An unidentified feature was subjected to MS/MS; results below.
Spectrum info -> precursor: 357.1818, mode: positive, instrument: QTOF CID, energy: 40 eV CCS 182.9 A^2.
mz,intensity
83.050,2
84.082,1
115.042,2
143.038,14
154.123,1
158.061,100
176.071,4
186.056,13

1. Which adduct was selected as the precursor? [M+H]+
2. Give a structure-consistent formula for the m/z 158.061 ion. C10H8NO+
3. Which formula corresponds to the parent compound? C20H24N2O4
4. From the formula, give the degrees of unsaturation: 10
5. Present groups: amide; methoxy; benzene ring; pyridine; morpholine
6. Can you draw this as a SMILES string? COc1nc(C(=O)N2CC(C)(C)OC3(CCOC3)C2)cc2ccccc12
7. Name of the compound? 9-(1-methoxyisoquinoline-3-carbonyl)-7,7-dimethyl-2,6-dioxa-9-azaspiro[4.5]decane
